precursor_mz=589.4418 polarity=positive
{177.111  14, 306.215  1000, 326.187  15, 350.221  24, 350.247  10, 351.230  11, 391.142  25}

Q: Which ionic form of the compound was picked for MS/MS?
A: [2M+Na]+
Q: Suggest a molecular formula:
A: C15H29N3O2
Q: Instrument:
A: Bruker timsTOF Pro 2
Q: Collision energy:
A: 20 eV
Q: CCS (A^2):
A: 240.3
